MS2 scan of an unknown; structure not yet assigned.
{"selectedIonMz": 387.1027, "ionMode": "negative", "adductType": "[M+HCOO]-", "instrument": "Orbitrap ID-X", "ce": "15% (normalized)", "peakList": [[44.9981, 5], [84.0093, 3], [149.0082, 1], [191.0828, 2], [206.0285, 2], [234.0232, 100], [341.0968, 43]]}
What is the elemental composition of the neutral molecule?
C18H18N2O3S
Suggested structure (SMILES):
Cc1ccccc1NC(=O)NCC(O)c1ccc(-c2ccco2)s1
